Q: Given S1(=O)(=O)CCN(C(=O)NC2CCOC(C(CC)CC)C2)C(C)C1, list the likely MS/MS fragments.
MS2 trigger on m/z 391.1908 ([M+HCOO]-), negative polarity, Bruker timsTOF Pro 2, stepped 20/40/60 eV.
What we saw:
peak_mz = [63.963, 78.987, 131.017, 148.044, 213.161, 239.177, 345.186];
abundance = [64, 33, 57, 801, 182, 336, 999];
assignment = ["O2S-", "CH3O2S-", "C5H7O2S-", "C5H10NO2S-", "C11H21N2O2-", "C13H23N2O2-", "C16H29N2O4S-"]
Ion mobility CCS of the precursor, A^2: 192.7
